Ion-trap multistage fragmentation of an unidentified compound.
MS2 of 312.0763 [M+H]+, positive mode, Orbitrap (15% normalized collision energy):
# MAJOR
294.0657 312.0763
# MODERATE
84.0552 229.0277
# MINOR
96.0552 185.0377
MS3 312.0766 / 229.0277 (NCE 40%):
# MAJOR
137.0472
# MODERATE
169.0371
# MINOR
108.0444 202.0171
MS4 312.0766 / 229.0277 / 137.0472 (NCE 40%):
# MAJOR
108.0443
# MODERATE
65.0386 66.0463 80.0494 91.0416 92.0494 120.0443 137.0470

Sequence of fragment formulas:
C11H14N5O4S+, minus C3H5N3 gives C8H9N2O4S+, minus CH2NO2S gives C7H7NO2+
Predicted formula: C11H13N5O4S. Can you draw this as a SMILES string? Cc1ncc(S(=O)(=O)NCc2nncn2C)cc1C(=O)O.
